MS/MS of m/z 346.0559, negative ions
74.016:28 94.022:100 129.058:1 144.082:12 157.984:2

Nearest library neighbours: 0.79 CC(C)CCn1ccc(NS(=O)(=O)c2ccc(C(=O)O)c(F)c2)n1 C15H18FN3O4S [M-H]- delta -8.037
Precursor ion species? [M-H]-
Possible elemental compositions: C10H20ClFN3O3PS (-1.1 ppm), C17H14FNO4S (+1.2 ppm), C14H15F2NO5S (-2.1 ppm), C13H13F3N3O3P (-4.3 ppm), C15H13F4NO2S (+8.3 ppm); 99 CHNOPSFCl formulas within 10 ppm
Molecular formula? C17H14FNO4S
Formula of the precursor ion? C17H13FNO4S-
Assigned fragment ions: 144.082 C10H10N-, 94.022 C6H3F-, 74.016 C6H2-
What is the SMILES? O=C(O)c1ccc(S(=O)(=O)N2CC3(CC3)c3ccccc32)c(F)c1
Proper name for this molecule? 4-({1',2'-dihydrospiro[cyclopropane-1,3'-indol]-1'-yl}sulfonyl)-3-fluorobenzoic acid
MS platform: Bruker timsTOF Pro 2
CE: 60 eV
Collision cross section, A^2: 178.4
